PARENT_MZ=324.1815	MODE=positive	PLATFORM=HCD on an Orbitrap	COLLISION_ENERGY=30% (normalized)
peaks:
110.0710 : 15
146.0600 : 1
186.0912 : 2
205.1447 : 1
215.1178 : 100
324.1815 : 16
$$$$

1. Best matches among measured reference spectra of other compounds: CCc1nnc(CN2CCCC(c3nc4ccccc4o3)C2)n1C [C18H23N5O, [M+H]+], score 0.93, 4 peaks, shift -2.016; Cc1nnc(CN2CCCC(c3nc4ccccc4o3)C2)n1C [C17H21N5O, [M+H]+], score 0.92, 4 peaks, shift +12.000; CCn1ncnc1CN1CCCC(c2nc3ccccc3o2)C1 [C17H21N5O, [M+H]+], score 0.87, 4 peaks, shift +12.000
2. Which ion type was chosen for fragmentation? [M+H]+
3. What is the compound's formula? C18H21N5O
4. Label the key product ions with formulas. 215.1178 C13H15N2O+, 110.0710 C5H8N3+
5. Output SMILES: c1ccc2oc(C3CCCN(Cc4nnc5n4CCC5)C3)nc2c1
